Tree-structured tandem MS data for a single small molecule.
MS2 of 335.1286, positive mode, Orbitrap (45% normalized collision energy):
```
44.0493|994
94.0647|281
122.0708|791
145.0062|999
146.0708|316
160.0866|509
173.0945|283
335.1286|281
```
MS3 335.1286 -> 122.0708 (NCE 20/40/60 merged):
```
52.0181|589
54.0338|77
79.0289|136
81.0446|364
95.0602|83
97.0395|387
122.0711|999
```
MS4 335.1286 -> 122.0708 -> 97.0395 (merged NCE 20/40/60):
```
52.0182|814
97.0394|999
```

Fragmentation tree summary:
C14H19N6O2S+ -(C8H11N3O2S)-> C6H8N3+
1. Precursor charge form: [M+H]+
2. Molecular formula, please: C14H18N6O2S
3. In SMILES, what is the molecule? Cn1cc(S(=O)(=O)N2CC3CN(c4cnccn4)CC3C2)cn1
